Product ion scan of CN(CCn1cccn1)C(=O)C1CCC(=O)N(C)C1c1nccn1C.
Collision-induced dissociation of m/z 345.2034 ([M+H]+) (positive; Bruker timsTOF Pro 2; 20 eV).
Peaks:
# intense
220.109, 345.204
# moderate
189.066, 195.113, 277.166, 314.161
# faint
124.087, 126.103, 138.056, 152.082, 192.114
CCS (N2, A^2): 174.4
